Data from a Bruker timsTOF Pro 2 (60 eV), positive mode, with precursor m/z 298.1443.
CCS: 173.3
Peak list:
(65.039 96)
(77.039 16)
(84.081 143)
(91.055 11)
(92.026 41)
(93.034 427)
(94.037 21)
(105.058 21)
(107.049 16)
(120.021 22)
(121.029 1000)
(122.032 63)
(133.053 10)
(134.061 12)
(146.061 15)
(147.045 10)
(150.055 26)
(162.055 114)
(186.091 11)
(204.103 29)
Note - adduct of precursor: [M+H]+. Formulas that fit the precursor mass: C18H19NO3 (+1.8 ppm), C16H21F2NS (+2.5 ppm), C12H20N5O2P (+5.3 ppm), C10H24ClN5OS (-6.7 ppm), C11H24FN3OS2 (+8.6 ppm); 26 CHNOPSFCl formulas within 10 ppm. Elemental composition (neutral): C18H19NO3. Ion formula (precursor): C18H20NO3+. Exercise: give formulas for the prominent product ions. 162.055 C9H8NO2+; 121.029 C7H5O2+; 93.034 C6H5O+; 84.081 C5H10N+; 65.039 C5H5+. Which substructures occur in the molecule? amide; phenol; benzene ring; piperidine. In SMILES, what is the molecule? O=C(c1ccccc1O)N1CCC(Oc2ccccc2)CC1. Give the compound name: 2-(4-phenoxypiperidine-1-carbonyl)phenol.
